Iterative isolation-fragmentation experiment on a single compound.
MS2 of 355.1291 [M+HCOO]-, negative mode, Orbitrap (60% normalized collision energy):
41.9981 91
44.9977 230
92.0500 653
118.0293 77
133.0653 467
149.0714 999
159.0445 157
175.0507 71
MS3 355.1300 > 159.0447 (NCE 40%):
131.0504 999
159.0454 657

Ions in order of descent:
C19H19N2O5- -(C9H12N2O3)-> C10H7O2-
Q: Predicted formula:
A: C18H18N2O3
Q: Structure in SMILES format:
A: c1ccc(NC(=O)C2CCOc3ccccc32)cc1C(=O)NC
